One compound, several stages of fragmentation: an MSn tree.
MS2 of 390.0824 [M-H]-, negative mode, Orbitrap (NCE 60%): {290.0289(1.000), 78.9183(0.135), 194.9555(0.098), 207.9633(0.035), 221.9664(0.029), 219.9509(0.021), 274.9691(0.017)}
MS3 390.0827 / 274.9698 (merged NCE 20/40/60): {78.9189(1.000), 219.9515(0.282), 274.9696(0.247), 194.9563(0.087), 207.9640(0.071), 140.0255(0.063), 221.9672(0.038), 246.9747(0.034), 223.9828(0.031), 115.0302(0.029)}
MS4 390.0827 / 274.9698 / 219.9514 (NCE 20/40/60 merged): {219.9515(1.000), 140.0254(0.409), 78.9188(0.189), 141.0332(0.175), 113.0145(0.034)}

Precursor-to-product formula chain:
C18H21BrN3O2-, minus C7H15O gives C11H6BrN3O-, minus C3H3O gives C8H3BrN3-
Formula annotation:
C18H22BrN3O2
Give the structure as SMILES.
CC(C)(C)OC(=O)N1C2CCC(C2)C1c1nc2ccc(Br)cc2[nH]1
